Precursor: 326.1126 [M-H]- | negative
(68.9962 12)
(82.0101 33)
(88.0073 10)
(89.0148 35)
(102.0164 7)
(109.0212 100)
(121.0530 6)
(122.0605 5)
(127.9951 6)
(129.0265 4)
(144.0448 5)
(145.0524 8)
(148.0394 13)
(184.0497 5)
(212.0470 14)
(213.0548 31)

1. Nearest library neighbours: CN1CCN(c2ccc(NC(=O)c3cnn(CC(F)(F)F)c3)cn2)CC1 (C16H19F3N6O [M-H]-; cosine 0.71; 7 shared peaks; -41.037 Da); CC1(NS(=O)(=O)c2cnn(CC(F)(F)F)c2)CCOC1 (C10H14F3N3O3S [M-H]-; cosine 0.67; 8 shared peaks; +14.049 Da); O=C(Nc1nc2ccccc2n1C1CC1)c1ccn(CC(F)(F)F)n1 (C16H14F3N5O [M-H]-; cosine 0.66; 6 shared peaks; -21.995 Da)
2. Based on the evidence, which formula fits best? C15H16F3N3O2
3. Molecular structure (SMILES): CCOc1cc(NC(=O)c2cnn(CC(F)(F)F)c2)ccc1C
4. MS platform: Bruker timsTOF Pro 2
5. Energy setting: 60 eV
6. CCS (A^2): 182.3
